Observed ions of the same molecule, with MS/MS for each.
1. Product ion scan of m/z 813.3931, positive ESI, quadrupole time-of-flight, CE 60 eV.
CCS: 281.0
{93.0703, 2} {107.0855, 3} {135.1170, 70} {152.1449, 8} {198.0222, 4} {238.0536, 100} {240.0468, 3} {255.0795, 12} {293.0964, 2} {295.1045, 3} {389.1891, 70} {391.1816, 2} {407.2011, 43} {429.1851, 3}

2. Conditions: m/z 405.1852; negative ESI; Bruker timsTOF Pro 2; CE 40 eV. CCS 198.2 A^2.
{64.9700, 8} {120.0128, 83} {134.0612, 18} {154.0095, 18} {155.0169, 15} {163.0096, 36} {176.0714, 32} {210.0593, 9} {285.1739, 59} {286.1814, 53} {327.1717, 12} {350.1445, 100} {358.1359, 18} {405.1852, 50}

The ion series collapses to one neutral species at 406.1929 from 813.3931 as [2M+H]+; 406.1925 from 405.1852 as [M-H]-.
1. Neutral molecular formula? C21H30N2O4S
2. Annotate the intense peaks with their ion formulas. from the [M-H]- precursor, 350.1445 C18H24NO4S-; 286.1814 C18H24NO2-; 285.1739 C18H23NO2-; 163.0096 C8H5NOS-; 120.0128 C3H6NO2S-
3. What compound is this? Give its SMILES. C1CCC2(CC1)CCC(CNC(=O)c1cc(S(=O)(=O)NC3CC3)ccc1C)O2
